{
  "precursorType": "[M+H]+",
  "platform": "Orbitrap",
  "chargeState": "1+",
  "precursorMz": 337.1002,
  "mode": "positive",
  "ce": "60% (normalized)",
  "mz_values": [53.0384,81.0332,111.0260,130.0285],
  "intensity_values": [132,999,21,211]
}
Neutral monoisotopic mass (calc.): 336.0932. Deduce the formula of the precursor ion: C19H17N2O2S+. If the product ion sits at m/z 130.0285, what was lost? C11H13NOS. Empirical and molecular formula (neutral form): C19H16N2O2S. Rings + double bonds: 13. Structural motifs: amide; nitrile; benzene ring; furan; thiophene. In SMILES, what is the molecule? N#Cc1cccc(C(=O)N(CCc2cccs2)Cc2ccco2)c1.
